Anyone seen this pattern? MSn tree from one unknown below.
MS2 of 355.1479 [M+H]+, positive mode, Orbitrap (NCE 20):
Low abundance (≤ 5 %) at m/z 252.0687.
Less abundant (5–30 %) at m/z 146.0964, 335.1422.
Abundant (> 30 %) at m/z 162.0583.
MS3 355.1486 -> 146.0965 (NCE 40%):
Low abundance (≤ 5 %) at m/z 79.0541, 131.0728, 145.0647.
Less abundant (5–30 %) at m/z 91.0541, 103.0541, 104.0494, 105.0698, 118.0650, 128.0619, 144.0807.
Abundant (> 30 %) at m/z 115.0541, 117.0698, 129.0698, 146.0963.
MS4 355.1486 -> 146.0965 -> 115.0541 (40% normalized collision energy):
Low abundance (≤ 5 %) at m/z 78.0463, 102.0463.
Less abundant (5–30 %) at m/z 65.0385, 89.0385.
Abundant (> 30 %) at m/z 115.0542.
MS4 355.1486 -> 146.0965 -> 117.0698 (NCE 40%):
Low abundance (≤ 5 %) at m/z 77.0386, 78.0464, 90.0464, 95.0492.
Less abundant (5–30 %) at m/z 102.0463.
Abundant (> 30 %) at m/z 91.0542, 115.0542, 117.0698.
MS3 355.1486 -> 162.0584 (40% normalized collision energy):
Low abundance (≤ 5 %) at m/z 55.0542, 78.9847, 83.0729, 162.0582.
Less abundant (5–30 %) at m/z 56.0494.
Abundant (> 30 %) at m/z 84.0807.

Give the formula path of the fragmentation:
C17H24FN2O3S+ -(C7H12FNO3S)-> C10H12N+ -(CH5N)-> C9H7+
C17H24FN2O3S+ -(C7H12FNO3S)-> C10H12N+ -(CH3N)-> C9H9+
C17H24FN2O3S+ -(C11H12FNO)-> C6H12NO2S+
{"formula": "C17H23FN2O3S", "name": "2-(3-fluoro-3-phenylpyrrolidine-1-carbonyl)-1-methanesulfonylpiperidine", "smiles": "CS(=O)(=O)N1CCCCC1C(=O)N1CCC(F)(c2ccccc2)C1"}
